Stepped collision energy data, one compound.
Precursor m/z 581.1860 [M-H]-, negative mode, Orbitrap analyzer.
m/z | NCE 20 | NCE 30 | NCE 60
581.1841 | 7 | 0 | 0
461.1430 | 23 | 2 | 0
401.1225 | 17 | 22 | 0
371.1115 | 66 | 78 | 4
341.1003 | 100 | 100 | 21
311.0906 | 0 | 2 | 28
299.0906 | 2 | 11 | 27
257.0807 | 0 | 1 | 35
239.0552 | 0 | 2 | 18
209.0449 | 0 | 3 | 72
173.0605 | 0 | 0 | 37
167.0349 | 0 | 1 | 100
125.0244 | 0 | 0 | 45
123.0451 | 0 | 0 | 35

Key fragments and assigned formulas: 461.1430 C23H25O10-, 401.1225 C21H21O8-, 371.1115 C20H19O7-, 341.1003 C19H17O6-, 311.0906 C18H15O5-, 299.0906 C17H15O5-, 257.0807 C15H13O4-, 239.0552 C11H11O6-. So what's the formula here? C27H34O14. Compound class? Linear 1,3-diarylpropanoids / Chalcones and dihydrochalcones. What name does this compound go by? 1-[2,4,6-Trihydroxy-3,5-bis(beta-D-glucopyranosyl)phenyl]-3-phenyl-1-propanone. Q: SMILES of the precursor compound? O=C(CCc1ccccc1)c1c(O)c(C2OC(CO)C(O)C(O)C2O)c(O)c(C2OC(CO)C(O)C(O)C2O)c1O.
